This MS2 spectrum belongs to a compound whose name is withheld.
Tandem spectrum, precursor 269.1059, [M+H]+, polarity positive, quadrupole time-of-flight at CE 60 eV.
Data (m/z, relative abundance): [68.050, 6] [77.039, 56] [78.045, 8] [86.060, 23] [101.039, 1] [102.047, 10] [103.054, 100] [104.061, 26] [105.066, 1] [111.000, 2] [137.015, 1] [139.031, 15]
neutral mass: 268.0979
formula: C13H17ClN2O2
smiles: CC(NC(=O)C1CC(O)CN1)c1ccc(Cl)cc1
name: N-[1-(4-chlorophenyl)ethyl]-4-hydroxypyrrolidine-2-carboxamide
